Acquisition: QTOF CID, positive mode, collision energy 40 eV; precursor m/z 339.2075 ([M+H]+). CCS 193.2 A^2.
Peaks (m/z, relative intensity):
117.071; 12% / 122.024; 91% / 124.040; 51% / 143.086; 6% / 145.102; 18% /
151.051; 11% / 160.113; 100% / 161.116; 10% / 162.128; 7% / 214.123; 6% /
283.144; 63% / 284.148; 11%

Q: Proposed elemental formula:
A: C21H26N2O2
Q: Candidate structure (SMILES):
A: CC(C)COc1ccc(C(=O)N2CCC(c3ccccc3)C2C)cn1
